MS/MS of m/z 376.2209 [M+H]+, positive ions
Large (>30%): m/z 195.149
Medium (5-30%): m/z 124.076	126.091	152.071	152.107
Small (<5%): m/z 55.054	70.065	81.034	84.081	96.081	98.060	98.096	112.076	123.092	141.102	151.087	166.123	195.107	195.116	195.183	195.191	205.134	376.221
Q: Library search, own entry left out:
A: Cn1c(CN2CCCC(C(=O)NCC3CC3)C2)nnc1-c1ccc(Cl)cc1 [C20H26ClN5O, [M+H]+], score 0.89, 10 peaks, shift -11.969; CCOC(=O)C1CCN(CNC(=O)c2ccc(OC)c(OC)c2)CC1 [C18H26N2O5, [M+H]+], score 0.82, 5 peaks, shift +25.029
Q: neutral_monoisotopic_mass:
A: 375.2134
Q: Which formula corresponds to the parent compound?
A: C18H28F3N3O2
Q: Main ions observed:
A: 195.149 C11H19N2O+, 126.091 C7H12NO+, 124.076 C7H10NO+
Q: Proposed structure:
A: O=C(NCC1CC1)C1CCCN(CC(=O)N2CCCC(C(F)(F)F)C2)C1
Q: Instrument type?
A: Orbitrap ID-X
Q: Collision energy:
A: NCE 45%
